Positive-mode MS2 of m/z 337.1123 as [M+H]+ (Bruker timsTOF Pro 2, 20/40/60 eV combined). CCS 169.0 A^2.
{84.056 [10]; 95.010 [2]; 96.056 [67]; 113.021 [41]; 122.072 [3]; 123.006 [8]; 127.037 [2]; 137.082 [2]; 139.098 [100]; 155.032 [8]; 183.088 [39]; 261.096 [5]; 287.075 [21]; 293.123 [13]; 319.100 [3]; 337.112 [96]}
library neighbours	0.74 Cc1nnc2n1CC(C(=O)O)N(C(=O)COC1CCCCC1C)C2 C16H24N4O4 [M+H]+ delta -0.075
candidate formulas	C12H15F3N4O4 (+1.4 ppm), C14H22Cl2F4 (+4.6 ppm), C15H22F2O2S2 (+6.2 ppm), C20H14F2N2O (-7.1 ppm); 83 CHNOPSFCl formulas within 10 ppm
formula	C12H15F3N4O4
fragments	139.098 C6H11N4+, 113.021 C3H4F3O+, 96.056 C4H6N3+
smiles	COC(CC(=O)N1Cc2nnc(C)n2CC1C(=O)O)C(F)(F)F
